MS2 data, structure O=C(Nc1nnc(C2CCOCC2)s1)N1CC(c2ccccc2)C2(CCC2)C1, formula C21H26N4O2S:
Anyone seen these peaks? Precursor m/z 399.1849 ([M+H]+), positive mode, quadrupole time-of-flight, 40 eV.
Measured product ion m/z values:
212.0496	999
194.0391	189	C8H8N3OS+
188.1440	172	C13H18N+
157.1017	250	C12H13+
143.0859	109	C11H11+
129.0705	445	C10H9+
95.0496	129	C6H7O+
91.0546	362	C7H7+
CCS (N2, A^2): 206.1
